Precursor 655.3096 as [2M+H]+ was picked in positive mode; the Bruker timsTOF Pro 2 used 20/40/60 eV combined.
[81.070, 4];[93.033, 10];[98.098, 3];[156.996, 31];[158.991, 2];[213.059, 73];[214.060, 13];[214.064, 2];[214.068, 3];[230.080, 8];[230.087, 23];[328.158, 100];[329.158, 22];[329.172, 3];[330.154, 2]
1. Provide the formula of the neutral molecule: C16H25NO4S
2. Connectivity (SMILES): CC(C)COc1ccc(S(=O)(=O)NC2CCC(CO)C2)cc1
3. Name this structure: N-[(1S,3R)-3-(hydroxymethyl)cyclopentyl]-4-(2-methylpropoxy)benzene-1-sulfonamide
